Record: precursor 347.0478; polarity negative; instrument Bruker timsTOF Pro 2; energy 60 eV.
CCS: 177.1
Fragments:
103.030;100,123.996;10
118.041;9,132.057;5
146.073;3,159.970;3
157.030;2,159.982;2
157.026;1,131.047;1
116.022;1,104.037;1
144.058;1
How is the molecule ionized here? [M-H]-. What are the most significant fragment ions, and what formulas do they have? 146.073 C8H8N3-; 132.057 C7H6N3-; 123.996 C6H3ClN-; 118.041 C6H4N3-; 103.030 C6H3N2-. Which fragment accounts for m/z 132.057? C7H6N3-. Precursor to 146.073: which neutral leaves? C8H5Cl2NO. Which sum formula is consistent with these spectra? C16H14Cl2N4O. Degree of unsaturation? 11. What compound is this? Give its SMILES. CCN(CC(=O)Nc1c(Cl)cccc1Cl)c1ccc(C#N)nc1.
